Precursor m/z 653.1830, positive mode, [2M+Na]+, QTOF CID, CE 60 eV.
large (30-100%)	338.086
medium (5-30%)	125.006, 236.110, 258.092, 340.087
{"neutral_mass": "315.0963", "formula": "C14H21NO3S2", "groups": "amide, sulfone, thiophene", "smiles": "Cc1cscc1C(=O)N(C)C1CCCCC1S(C)(=O)=O"}
